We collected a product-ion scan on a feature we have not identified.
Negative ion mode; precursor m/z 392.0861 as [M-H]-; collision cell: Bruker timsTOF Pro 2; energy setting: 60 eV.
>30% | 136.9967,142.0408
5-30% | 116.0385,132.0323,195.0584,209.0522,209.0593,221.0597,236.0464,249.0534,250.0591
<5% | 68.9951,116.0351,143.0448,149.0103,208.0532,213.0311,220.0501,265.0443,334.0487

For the [M-H]- case the neutral comes to 392.0861 + 1.0073 = 393.0934 Da.
Taking C18H14F3N3O4 from the 168 candidates at 10 ppm (-0.7 ppm error, RDBE 12).
Reading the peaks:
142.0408 C8H4N3-, loss of C10H9F3O4
136.9967 C3F3N2O-, loss of C15H13NO3
116.0385 C7H4N2-, loss of C11H9F3NO4
68.9951 CF3-, loss of C17H13N3O4
Bond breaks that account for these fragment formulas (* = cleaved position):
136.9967 *c1noc(C(F)(F)F)n1
68.9951 *C(F)(F)F
Best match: N-(2,4-dimethoxyphenyl)-4-[5-(trifluoromethyl)-1,2,4-oxadiazol-3-yl]benzamide (C18H14F3N3O4), SMILES COc1ccc(NC(=O)c2ccc(-c3noc(C(F)(F)F)n3)cc2)c(OC)c1
